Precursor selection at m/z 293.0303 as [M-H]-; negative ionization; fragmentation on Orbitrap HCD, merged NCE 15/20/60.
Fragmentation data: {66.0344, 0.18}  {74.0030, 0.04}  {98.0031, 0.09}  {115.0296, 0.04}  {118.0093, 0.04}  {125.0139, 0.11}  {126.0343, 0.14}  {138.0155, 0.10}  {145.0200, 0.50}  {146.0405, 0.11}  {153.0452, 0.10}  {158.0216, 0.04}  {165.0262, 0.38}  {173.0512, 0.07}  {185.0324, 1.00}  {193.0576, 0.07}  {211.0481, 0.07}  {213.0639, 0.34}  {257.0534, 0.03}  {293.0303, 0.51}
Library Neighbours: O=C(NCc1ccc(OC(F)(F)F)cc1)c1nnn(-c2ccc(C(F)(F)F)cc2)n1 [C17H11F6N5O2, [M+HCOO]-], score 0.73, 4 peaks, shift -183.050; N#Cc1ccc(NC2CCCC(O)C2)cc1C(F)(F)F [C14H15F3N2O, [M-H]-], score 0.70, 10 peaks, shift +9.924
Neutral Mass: 294.0383
Candidate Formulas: C11H10ClF3N2O2 (-2.4 ppm), C12H5F3N4O2 (+3.8 ppm), C8H10F4O7 (+4.5 ppm); 30 CHNOPSFCl formulas within 5 ppm
Formula: C11H10ClF3N2O2
Smiles: O=C(O)C1CCCN1c1ncc(C(F)(F)F)cc1Cl
